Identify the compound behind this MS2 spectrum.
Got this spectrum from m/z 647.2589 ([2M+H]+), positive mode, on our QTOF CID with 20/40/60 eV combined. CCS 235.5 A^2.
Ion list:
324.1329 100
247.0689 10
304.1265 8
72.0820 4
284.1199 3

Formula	C16H16F3N3O
Smiles	N#Cc1cc(NCC2CC(=O)N(C3CC3)C2)ccc1C(F)(F)F
